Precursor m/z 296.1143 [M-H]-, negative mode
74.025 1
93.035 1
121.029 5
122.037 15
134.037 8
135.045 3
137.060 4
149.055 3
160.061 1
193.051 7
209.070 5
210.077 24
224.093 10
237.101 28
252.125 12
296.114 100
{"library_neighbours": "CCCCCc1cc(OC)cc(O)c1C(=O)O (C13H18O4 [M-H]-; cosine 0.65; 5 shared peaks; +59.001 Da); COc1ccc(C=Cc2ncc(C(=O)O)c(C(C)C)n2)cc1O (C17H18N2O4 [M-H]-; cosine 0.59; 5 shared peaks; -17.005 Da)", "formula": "C14H19NO6", "fragments": "237.101 C12H15NO4-; 210.077 C10H12NO4-; 122.037 C7H6O2-", "groups": "carboxylic acid, amide, phenol, methoxy, benzene ring", "smiles": "c1cc(CC(NC(=O)COCC)C(=O)O)cc(OC)c1O", "instrument": "Bruker timsTOF Pro 2", "collision_energy": "stepped 20/40/60 eV", "ccs": "165.3"}
